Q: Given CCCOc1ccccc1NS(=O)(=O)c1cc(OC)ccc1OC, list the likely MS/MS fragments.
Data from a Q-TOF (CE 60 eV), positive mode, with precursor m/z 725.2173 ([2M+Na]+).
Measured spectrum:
strong (>30%): 374.1033 [C17H21NNaO5S+] 173.0819
medium (5-30%): 131.0348 130.0276
weak (<5%): 143.0728
CCS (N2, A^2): 261.4
